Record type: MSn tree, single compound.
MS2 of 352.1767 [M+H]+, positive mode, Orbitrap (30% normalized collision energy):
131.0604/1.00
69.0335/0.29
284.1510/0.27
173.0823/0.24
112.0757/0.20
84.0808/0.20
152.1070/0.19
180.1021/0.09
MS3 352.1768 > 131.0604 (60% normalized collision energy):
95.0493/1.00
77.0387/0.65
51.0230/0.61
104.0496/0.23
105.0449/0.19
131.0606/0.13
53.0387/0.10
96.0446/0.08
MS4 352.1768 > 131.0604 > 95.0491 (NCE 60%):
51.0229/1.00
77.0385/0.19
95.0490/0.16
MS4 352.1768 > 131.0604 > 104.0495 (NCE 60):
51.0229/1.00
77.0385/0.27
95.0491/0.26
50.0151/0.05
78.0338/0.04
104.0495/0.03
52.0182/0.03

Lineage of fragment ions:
C19H22N5O2+ -(C11H15N3O2)-> C8H7N2+ -(CHN)-> C7H6N+
Formula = C19H21N5O2
Smiles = O=C(C1CC1)N1CCCC(c2nc(Cc3ccc4[nH]ncc4c3)no2)C1
